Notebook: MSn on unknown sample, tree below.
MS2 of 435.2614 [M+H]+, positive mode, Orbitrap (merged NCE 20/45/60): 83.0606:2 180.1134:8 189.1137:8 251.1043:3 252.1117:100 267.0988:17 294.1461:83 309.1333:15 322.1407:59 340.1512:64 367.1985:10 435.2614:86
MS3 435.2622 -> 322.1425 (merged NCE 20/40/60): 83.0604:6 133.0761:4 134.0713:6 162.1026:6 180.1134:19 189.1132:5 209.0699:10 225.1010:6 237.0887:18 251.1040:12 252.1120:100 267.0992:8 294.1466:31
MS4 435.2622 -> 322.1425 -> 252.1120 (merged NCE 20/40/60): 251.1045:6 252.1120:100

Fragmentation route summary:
C23H31N8O+ -(C7H15N)-> C16H16N7O+
FORMULA: C23H30N8O
SMILES: CN(C)C(=O)c1cc2cnc(Nc3ccc(N4CCNCC4)cn3)nc2n1C1CCCC1
NAME: Ribociclib
